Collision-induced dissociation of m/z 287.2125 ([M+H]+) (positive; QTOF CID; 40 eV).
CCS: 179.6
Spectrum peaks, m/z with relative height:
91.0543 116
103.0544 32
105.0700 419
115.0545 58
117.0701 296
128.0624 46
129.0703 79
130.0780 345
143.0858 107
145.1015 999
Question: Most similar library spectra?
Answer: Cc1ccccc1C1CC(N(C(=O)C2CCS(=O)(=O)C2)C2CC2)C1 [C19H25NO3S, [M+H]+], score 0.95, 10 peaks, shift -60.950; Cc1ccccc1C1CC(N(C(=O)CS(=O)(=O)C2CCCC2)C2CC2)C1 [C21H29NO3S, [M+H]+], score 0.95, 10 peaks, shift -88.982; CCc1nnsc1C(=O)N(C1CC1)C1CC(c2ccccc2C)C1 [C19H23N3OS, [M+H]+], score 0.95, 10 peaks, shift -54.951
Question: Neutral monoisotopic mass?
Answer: 286.2045
Question: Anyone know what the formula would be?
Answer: C18H26N2O
Question: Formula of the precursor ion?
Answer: C18H27N2O+
Question: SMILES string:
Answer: CNCCC(=O)N(C1CC1)C1CC(c2ccccc2C)C1
